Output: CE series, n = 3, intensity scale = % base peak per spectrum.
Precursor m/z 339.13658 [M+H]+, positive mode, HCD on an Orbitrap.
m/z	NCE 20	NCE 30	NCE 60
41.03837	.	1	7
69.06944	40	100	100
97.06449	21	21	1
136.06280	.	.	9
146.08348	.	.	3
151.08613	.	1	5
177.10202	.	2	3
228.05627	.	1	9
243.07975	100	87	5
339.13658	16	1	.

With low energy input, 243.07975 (C10H15N2O3S+) is the prominent product ion; with high energy input, 69.06944 (C5H9+) is.
formula: C16H22N2O4S
smiles: COc1ccc(N2CCCS2(=O)=O)cc1NC(=O)C1CCCC1
